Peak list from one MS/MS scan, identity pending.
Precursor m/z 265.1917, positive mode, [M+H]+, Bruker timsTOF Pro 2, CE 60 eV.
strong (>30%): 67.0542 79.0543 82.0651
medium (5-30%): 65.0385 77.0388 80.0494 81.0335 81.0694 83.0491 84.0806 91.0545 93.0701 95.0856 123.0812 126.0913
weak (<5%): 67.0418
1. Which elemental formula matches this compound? C15H24N2O2
2. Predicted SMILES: NC(=O)CC1CCN(C(=O)C=C2CCCCC2)CC1
3. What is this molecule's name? 2-[1-(2-cyclohexylideneacetyl)piperidin-4-yl]acetamide
